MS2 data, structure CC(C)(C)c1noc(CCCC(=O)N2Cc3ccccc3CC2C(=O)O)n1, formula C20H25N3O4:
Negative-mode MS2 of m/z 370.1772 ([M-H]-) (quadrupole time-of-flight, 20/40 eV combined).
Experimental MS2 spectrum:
Abundant (> 30 %)	176.072,370.179
Less abundant (5–30 %)	174.092,176.080
